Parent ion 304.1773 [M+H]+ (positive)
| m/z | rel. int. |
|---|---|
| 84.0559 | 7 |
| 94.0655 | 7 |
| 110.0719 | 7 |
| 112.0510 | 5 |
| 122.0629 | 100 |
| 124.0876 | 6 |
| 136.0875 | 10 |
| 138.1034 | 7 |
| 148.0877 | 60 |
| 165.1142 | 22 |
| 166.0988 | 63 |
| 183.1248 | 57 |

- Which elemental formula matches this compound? C15H21N5O2
- 2D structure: Cc1cc(C)c(C(=O)NCC2CCC(c3n[nH]c(C)n3)O2)[nH]1
- Molecule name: 3,5-dimethyl-N-{[(2R,5S)-5-(3-methyl-1H-1,2,4-triazol-5-yl)oxolan-2-yl]methyl}-1H-pyrrole-2-carboxamide
- Which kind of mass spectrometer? Bruker timsTOF Pro 2
- CE: 40 eV
- Collision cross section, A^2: 174.3
